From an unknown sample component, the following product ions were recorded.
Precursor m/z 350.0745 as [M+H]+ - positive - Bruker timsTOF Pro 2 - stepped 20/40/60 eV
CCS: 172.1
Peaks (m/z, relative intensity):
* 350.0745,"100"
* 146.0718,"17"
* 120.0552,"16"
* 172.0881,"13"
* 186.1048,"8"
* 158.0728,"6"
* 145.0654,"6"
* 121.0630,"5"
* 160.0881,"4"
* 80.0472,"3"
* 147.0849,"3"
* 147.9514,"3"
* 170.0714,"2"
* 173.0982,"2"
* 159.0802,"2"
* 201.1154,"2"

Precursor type [M+H]+; M(neutral) = 350.0745 - 1.0073 = 349.0672 Da.
Of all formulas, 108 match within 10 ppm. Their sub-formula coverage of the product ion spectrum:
C14H15N5O2S2 +1.5 ppm, 100%
C11H16FN5O3S2 -1.8 ppm, 98%
C13H17ClFN3O3S +2.6 ppm, 98%
C12H17FN3O4PS +3.1 ppm, 100%
C12H20N3O3PS2 -3.3 ppm, 98%
Result: C14H15N5O2S2 (+1.5 ppm, RDBE 10). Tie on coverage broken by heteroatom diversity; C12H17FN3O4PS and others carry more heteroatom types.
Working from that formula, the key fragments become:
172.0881 C10H10N3+, loss of C4H6N2O2S2
160.0881 C9H10N3+, loss of C5H6N2O2S2
158.0728 C9H8N3+, loss of C5H8N2O2S2
146.0718 C8H8N3+, loss of C6H8N2O2S2
120.0552 C6H6N3+, loss of C8H10N2O2S2
The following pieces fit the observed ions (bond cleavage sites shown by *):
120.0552 *c1nnc2ccccn12
Spectrum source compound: O=S(=O)(c1cscn1)N1CCCC(c2nnc3ccccn23)C1, C14H15N5O2S2.
